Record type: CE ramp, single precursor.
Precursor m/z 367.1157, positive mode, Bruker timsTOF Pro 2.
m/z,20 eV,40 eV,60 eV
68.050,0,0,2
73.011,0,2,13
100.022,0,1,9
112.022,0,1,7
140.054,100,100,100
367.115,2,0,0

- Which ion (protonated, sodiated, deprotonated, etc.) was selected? [M+H]+
- Formula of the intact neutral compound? C17H22N2O3S2
- Structure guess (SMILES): Cc1csc(C(C)(C)NS(=O)(=O)c2cccc3c2OC(C)(C)C3)n1
